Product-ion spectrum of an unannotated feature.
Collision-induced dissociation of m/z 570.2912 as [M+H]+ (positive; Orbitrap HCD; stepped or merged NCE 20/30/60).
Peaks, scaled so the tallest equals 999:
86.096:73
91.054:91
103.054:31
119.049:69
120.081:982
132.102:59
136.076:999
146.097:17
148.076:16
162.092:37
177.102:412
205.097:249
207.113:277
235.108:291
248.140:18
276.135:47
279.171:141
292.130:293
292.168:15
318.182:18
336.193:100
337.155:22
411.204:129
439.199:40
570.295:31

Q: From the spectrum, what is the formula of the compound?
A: C29H39N5O7
Q: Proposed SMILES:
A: CC(C)CC(NC(=O)C(Cc1ccccc1)NC(=O)CNC(=O)C(C)NC(=O)C(N)Cc1ccc(O)cc1)C(=O)O
Q: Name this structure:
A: DADLE
